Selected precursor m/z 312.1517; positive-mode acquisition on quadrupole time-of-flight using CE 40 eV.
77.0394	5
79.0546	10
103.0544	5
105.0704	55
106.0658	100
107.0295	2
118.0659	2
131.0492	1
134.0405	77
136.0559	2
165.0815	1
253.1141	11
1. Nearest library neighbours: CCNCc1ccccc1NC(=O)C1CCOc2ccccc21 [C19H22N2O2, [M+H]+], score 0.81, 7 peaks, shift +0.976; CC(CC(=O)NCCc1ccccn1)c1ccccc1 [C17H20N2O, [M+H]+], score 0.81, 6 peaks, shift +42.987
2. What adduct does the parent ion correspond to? [M+H]+
3. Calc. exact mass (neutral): 311.1434
4. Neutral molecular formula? C18H18FN3O
5. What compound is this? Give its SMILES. CN(Cc1ccc(F)c(C#N)c1)C(CC(N)=O)c1ccccc1
